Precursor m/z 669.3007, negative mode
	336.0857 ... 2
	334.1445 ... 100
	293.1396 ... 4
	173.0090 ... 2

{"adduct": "[2M-H]-", "formula": "C18H22FNO4", "instrument": "Bruker timsTOF Pro 2", "collision_energy": "20/40/60 eV combined", "ccs": "249.0"}
